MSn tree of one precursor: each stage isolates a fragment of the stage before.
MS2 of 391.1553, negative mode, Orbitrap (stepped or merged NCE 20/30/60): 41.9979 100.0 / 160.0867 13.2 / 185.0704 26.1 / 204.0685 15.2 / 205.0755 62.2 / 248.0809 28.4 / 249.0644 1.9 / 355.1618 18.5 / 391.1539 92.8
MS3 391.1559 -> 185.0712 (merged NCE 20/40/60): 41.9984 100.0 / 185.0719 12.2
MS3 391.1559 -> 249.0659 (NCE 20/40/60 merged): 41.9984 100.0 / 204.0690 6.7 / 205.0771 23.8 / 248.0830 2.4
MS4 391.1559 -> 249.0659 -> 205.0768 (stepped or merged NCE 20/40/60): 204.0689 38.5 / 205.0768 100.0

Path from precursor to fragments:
C25H19N4O- -(C14H10N2)-> C11H9N2O-
By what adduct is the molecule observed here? [M-H]-. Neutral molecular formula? C25H20N4O. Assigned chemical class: Quinoline carboxamides. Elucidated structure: O=C(NCCc1c[nH]c2ccccc12)c1cc(-c2cccnc2)nc2ccccc12.
